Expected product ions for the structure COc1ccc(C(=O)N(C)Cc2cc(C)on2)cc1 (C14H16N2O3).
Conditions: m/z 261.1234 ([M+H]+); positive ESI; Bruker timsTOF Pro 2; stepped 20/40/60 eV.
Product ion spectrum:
77.0388:23 92.0259:14 107.0493:10 135.0447:100
CCS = 156.4
